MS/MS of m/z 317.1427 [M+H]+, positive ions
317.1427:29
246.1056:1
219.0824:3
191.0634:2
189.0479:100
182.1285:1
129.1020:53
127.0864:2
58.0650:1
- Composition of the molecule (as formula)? C16H20N4OS
- Fragmentation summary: 219.0824 C11H13N3S+, 189.0479 C10H9N2S+, 129.1020 C6H13N2O+
- Assigned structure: CN1CCC(N(C)Cc2csc(Nc3ccccc3)n2)C1=O
- MS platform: Orbitrap ID-X
- Collision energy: NCE 20
